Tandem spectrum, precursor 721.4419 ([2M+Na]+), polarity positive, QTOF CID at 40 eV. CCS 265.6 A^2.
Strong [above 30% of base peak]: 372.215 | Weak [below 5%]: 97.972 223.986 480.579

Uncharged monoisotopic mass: 349.2253
What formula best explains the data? C20H31NO4
What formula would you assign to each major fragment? 372.215 C20H31NNaO4+
